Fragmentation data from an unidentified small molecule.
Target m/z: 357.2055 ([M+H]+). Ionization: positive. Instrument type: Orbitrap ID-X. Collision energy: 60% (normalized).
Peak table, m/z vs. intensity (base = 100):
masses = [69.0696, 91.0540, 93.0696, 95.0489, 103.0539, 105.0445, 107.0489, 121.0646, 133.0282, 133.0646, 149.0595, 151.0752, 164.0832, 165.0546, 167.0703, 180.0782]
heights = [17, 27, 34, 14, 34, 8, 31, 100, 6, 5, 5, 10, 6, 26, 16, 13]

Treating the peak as [M+H]+ leaves a neutral of 357.2055 - 1.0073 = 356.1982 Da.
Neutral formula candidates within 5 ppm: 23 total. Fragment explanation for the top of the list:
C16H29N4O3P +1.4 ppm, 100%
C22H28O4 -1.5 ppm, 98%
C15H25FN6O3 +2.8 ppm, 100%
Result: C22H28O4 (-1.5 ppm, RDBE 9). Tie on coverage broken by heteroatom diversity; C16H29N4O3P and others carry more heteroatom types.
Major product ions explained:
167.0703 C9H11O3+, loss of C13H18O
165.0546 C9H9O3+, loss of C13H20O
121.0646 C8H9O+, loss of C14H20O3; methoxybenzyl
107.0489 C7H7O+, loss of C15H22O3; hydroxybenzyl
103.0539 C8H7+, loss of C14H22O4
95.0489 C6H7O+, loss of C16H22O3
93.0696 C7H9+, loss of C15H20O4
91.0540 C7H7+, loss of C15H22O4; benzyl/tropylium
69.0696 C5H9+, loss of C17H20O4; prenyl cation
Portions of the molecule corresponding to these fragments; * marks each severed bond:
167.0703 *c1cc(OC)c(OC)c(OC)c1
165.0546 *c1cc(OC)c(OC)c(OC)c1
103.0539 *CCc1ccc(*)cc1
95.0489 *Oc1ccc(*)cc1
Compound: COc1cc(CCc2ccc(OCC=C(C)C)cc2)cc(OC)c1OC; Formula: C22H28O4
Chemotaxonomic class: Phenylpropanoids and polyketides / Stilbenes
